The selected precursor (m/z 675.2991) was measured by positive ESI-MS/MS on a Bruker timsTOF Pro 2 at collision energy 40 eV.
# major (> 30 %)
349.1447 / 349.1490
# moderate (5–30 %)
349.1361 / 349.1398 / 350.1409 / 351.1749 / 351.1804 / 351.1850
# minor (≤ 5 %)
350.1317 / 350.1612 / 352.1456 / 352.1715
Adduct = [2M+Na]+
Formula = C18H19FN4O
Rdbe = 11
